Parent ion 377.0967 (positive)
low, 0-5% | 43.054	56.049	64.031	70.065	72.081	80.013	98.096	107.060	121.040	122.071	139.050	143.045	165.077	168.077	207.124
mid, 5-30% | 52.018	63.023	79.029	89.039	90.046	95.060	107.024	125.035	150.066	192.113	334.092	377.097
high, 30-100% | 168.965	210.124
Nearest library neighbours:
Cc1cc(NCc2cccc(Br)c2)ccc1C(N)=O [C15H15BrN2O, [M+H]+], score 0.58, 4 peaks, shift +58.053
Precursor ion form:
[M+H]+
Molecular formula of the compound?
C17H21BrN4O
What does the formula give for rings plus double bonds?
9
What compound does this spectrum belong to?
N-[(4-BROMOPHENYL)METHYL]-7-PROPYL-5H,6H,7H,8H-IMIDAZO[1,2-A]PYRAZINE-2-CARBOXAMIDE
Which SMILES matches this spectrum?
CCCN1CCn2cc(C(=O)NCc3ccc(Br)cc3)nc2C1
MS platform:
Orbitrap ID-X, MSn scans merged into one pseudo-MS2
Energy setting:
NCE 20/30/40/60 merged
